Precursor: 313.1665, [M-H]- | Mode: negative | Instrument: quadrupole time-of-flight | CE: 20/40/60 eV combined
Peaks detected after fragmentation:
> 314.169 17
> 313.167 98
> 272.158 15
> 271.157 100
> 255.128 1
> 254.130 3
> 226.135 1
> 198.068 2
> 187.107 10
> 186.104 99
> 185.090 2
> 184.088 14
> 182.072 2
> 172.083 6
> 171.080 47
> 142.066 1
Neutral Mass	314.1743
Precursor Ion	C17H21N4O2-
Fragments	271.157 C15H19N4O-, 186.104 C11H12N3-, 184.088 C11H10N3-
Neutral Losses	C2H2O (ketene) to 271.157
Formula	C17H22N4O2
Rdbe	9
Groups	amide; benzene ring; pyrazole
Smiles	CC(=O)NC(C)(C)C(=O)Nc1cc(-c2ccccc2C)nn1C
